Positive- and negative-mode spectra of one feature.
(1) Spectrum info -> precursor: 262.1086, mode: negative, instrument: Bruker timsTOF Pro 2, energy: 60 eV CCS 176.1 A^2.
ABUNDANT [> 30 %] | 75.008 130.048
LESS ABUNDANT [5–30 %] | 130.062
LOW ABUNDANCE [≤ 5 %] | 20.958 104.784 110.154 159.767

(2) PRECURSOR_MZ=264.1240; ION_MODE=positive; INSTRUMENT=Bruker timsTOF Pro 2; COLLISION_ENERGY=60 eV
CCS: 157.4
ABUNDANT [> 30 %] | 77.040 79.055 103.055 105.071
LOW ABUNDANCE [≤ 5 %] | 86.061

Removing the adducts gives 263.1159 from 262.1086 as [M-H]-, 263.1167 from 264.1240 as [M+H]+.
1. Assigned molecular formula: C14H17NO4
2. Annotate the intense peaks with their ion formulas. from the [M+H]+ precursor, 105.071 C8H9+; 103.055 C8H7+; 79.055 C6H7+; 77.040 C6H5+
3. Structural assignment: CC(C(=O)NC1CCOC1C(=O)O)c1ccccc1
